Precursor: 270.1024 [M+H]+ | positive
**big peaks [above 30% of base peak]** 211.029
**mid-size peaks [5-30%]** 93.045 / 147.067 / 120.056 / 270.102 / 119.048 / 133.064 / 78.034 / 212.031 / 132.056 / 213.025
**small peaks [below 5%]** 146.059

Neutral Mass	269.0946
Formula	C10H15N5O2S
Smiles	CCN(C)S(=O)(=O)NCc1nnc2ccccn12
Instrument	Bruker timsTOF Pro 2
Collision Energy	20/40/60 eV combined
Ccs	155.2
